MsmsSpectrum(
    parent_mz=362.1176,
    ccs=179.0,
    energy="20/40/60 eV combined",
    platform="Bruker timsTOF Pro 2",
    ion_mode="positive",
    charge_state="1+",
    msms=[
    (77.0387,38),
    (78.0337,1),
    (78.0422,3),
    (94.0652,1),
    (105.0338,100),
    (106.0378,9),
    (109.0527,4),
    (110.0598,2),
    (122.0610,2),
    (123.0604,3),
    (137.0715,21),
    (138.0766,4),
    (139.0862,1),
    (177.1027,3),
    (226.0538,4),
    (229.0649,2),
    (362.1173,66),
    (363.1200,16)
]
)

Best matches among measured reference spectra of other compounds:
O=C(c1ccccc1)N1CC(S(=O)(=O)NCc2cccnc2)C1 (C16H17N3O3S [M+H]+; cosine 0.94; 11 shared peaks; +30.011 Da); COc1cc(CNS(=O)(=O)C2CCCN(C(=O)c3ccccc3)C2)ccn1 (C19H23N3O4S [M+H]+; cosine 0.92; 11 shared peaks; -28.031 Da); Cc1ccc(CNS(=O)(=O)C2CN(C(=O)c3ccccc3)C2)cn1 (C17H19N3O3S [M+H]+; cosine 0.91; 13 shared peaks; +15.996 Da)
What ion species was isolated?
[M+H]+
Molecule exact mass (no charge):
361.1096
What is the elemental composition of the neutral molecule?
C17H19N3O4S
Major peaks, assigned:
226.0538 C10H12NO3S+, 137.0715 C7H9N2O+, 123.0604 C3H11N2OS+, 109.0527 C6H7NO+, 105.0338 C7H5O+, 77.0387 C6H5+
Structure, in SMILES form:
c1cccc(C(=O)N2CC(S(=O)(=O)NCc3ccnc(OC)c3)C2)c1
